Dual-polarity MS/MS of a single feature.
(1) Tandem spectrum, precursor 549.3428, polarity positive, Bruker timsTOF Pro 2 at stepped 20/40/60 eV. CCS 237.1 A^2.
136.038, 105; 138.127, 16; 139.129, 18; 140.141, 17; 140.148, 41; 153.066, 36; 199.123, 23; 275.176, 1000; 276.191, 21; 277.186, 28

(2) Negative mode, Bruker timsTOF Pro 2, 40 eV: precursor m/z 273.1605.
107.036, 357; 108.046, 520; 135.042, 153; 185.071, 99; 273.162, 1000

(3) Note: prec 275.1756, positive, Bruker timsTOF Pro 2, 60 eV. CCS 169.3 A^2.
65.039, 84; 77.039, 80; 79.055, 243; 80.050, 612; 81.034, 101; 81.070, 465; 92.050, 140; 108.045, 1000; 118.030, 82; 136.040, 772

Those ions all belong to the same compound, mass 274.1678 from 549.3428 as [2M+H]+; 274.1678 from 273.1605 as [M-H]-; 274.1683 from 275.1756 as [M+H]+.
Question: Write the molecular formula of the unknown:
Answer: C16H22N2O2
Question: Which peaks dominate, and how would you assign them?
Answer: from the [M+H]+ precursor, 136.040 C7H6NO2+, 108.045 C6H6NO+, 81.070 C6H9+, 80.050 C5H6N+, 79.055 C6H7+
Question: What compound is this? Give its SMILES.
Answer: Cc1cc(=O)[nH]cc1C(=O)N1C(C)CC2CCCCC21
